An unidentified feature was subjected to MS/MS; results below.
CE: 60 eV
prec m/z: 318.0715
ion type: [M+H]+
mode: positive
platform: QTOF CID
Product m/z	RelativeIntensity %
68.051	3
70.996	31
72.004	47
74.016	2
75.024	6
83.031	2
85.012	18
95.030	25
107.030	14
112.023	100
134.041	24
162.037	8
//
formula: C15H12FN3O2S
groups: amide; benzene ring; thiazole; aryl fluoride
smiles: Cc1csc(CNC(=O)c2cc(-c3cccc(F)c3)no2)n1
